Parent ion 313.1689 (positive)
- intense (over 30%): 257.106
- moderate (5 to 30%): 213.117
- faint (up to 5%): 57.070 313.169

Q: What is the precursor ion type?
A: [M+H]+
Q: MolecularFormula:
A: C14H24N4O2S
Q: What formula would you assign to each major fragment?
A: 257.106 C10H17N4O2S+, 213.117 C9H17N4S+, 57.070 C4H9+
Q: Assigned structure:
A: CC(C)c1nnc(N2CCN(C(=O)OC(C)(C)C)CC2)s1
Q: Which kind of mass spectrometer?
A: Orbitrap ID-X
Q: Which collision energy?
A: 20% (normalized)
